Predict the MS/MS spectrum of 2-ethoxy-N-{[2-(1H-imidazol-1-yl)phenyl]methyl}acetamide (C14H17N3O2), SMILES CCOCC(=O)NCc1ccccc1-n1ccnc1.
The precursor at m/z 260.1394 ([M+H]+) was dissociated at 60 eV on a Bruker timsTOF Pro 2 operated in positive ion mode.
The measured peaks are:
103.054 / 100
156.069 / 90
130.066 / 73
77.038 / 53
155.061 / 30
116.050 / 16
129.057 / 15
128.050 / 12
117.057 / 11
89.039 / 10
102.046 / 7
184.087 / 6
115.041 / 5
101.039 / 3
CCS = 160.9
